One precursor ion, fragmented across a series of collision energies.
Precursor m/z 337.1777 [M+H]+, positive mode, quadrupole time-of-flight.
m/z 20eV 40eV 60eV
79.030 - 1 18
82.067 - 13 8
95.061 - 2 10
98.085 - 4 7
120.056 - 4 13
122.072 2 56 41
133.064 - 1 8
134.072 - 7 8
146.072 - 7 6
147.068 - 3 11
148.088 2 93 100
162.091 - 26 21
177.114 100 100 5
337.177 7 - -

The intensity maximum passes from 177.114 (C9H13N4+) at low energy to 148.088 (C8H10N3+) at high energy.
Main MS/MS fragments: 177.114 C9H13N4+, 148.088 C8H10N3+, 147.068 C7H7N4+, 122.072 C6H8N3+, 120.056 C6H6N3+, 82.067 C5H8N+, 79.030 C4H3N2+
Determine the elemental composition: C18H20N6O
Predicted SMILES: c1ccc(-c2noc(CCN3CCN(c4cnccn4)CC3)n2)cc1
Substance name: 2-{4-[2-(3-phenyl-1,2,4-oxadiazol-5-yl)ethyl]piperazin-1-yl}pyrazine
